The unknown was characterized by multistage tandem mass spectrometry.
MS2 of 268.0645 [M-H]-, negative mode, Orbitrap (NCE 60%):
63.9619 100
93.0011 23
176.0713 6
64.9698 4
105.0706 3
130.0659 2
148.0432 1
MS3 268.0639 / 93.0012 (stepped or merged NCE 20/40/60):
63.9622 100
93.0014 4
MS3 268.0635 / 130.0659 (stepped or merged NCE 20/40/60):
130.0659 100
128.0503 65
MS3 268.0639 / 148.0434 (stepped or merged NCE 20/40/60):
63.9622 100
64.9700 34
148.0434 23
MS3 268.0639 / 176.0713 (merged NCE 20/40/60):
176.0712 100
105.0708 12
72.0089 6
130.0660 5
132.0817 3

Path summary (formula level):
C12H14NO4S-, minus C10H9NO2 gives C2H5O2S-
C12H14NO4S-, minus C3H6O4S gives C9H8N-
C12H14NO4S-, minus C7H4O2 gives C5H10NO2S-
C12H14NO4S-, minus C2H4O2S gives C10H10NO2-
1. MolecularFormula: C12H15NO4S
2. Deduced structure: C1c2ccccc2CN(S(=O)(=O)CC)C1C(=O)O
